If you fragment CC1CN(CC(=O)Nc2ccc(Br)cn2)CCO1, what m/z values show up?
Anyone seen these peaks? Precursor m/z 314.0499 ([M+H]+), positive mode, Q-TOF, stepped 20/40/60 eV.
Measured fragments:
              Mass relative abundance
=====================================
           70.0655               0.06
           84.0811               0.10
           96.0814               0.05
           99.0688               0.04
          114.0923               1.00
          155.9454               0.04
          184.9725               0.09
          212.9665               0.35
          314.0507               0.18
